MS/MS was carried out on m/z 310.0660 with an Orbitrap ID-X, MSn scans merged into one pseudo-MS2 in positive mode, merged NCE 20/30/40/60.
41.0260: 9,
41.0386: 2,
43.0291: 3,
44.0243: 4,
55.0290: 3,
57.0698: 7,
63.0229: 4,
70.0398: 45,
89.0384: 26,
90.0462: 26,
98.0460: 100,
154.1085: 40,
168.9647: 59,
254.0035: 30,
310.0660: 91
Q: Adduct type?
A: [M+H]+
Q: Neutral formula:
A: C12H16BrN5
Q: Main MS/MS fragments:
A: 254.0035 C8H9BrN5+, 168.9647 C7H6Br+, 154.1085 C6H12N5+, 98.0460 C2H4N5+, 90.0462 C7H6+
Q: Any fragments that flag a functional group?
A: 57.0698 = butyl cation
Q: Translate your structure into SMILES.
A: CCCCn1nnc(NCc2ccc(Br)cc2)n1
